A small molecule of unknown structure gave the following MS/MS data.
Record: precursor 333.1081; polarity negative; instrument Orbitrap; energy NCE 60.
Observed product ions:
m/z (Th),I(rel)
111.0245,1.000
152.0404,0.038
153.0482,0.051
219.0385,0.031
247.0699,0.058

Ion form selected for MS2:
[M-H]-
What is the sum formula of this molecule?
C17H19FN2O2S
Give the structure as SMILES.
CCC(Oc1ccc(F)cc1)C(=O)Nc1nc2c(s1)CCCC2
